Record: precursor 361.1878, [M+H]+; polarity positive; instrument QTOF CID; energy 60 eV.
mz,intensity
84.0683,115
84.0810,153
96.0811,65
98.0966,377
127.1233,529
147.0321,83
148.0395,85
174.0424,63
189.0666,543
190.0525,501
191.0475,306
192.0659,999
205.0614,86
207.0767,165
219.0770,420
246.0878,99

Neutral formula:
C18H24N4O4
Q: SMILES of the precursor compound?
COc1cc2nc(CN3CCNC(=O)C3C(C)C)[nH]c(=O)c2cc1OC
